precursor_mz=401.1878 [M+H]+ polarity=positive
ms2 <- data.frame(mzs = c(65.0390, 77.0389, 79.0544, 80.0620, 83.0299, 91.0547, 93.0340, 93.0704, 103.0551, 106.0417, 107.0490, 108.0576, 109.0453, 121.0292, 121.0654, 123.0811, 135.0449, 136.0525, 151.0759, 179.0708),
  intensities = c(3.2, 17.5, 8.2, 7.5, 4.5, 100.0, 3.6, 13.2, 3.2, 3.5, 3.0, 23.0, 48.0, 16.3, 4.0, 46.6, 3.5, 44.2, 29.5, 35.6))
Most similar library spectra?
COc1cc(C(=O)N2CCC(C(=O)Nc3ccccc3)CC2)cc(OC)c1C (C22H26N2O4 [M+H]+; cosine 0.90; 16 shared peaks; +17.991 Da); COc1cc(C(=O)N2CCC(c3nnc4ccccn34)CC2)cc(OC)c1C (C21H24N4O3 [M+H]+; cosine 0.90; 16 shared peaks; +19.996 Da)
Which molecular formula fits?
C22H25FN2O4
Fingerprint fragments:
109.0453 = fluorobenzyl; 91.0547 = benzyl/tropylium; 77.0389 = phenyl
Top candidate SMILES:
COc1cc(C(=O)N2CCN(C(=O)Cc3ccc(F)cc3)CC2)cc(OC)c1C
Which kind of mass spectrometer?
Bruker timsTOF Pro 2
CE:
60 eV
Collision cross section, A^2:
196.8
